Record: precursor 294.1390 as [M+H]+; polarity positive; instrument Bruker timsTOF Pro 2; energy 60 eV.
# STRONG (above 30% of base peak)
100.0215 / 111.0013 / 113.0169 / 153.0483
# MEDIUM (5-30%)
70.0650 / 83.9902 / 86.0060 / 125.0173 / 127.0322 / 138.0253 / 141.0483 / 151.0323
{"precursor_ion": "C13H20N5OS+", "fragments": "153.0483 C7H9N2S+; 113.0169 C4H5N2S+; 111.0013 C4H3N2S+", "formula": "C13H19N5OS", "rdbe": "7", "name": "1-[(5-ethyl-1,2,4-oxadiazol-3-yl)methyl]-4-(1,3-thiazol-2-yl)-1,4-diazepane", "smiles": "CCc1nc(CN2CCCN(c3nccs3)CC2)no1"}
